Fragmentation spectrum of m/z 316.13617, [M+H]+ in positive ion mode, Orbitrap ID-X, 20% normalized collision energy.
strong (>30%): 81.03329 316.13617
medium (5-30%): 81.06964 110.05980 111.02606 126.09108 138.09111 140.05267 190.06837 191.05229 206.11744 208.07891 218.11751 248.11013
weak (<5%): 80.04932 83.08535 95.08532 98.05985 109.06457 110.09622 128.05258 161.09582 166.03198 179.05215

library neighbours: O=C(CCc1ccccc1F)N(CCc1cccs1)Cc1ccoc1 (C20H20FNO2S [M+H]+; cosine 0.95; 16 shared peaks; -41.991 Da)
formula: C18H21NO2S
fragments: 206.11744 C12H16NO2+; 110.05980 C6H8NO+; 81.03329 C5H5O+
rdbe: 9
groups: amide; furan; thiophene
smiles: O=C(C1CC=CCC1)N(CCc1cccs1)Cc1ccoc1
